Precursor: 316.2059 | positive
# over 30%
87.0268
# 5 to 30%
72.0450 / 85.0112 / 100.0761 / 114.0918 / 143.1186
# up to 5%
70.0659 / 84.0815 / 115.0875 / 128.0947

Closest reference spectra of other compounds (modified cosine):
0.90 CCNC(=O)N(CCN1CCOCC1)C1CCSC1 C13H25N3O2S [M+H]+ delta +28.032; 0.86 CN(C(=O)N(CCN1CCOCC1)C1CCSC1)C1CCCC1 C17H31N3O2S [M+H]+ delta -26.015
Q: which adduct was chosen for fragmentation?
[M+H]+
Neutral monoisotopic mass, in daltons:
315.1980
Chemical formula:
C15H29N3O2S
Key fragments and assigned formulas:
143.1186 C7H15N2O+, 114.0918 C6H12NO+, 87.0268 C4H7S+, 85.0112 C4H5S+, 72.0450 C3H6NO+
Q: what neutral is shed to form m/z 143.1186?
C8H15NOS
Canonical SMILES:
CCN(CC)C(=O)N(CCN1CCOCC1)C1CCSC1
Instrument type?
Bruker timsTOF Pro 2
Energy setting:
60 eV
Collision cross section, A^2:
174.1
